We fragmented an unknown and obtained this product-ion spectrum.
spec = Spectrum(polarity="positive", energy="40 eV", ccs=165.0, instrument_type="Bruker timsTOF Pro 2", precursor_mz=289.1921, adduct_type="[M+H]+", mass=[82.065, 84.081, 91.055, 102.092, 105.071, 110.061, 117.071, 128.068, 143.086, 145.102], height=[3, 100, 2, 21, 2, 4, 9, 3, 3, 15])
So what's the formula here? C17H24N2O2. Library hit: N-[2-(2,3-dihydro-1H-inden-2-yl)ethyl]-3-hydroxypiperidine-1-carboxamide. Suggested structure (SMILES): O=C(NCCC1Cc2ccccc2C1)N1CCCC(O)C1.
